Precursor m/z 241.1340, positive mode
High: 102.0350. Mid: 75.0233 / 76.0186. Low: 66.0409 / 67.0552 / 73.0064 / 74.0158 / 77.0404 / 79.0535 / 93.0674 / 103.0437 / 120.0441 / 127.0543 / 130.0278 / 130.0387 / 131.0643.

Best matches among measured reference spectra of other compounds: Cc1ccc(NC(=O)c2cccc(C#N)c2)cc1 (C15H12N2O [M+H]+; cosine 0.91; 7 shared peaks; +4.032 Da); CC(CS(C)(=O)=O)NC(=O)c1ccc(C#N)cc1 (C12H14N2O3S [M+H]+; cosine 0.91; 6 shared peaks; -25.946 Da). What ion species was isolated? [M+H]+. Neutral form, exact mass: 240.1263. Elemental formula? C15H16N2O. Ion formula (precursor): C15H17N2O+. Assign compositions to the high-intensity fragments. 130.0278 C8H4NO+, 102.0350 C7H4N+, 76.0186 C5H2N+, 75.0233 C6H3+. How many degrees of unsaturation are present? 9. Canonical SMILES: N#Cc1cccc(C(=O)NC(C2CC2)C2CC2)c1. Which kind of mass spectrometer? Bruker timsTOF Pro 2. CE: 60 eV. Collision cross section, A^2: 160.4.
